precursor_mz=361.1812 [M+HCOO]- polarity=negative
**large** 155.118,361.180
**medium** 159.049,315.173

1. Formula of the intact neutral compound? C15H28N2O3S
2. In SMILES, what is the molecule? C1CC(NC(=O)NC2CCCCC2S(C)(=O)=O)CCC1C
3. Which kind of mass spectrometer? Bruker timsTOF Pro 2
4. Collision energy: 20 eV
5. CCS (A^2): 190.0
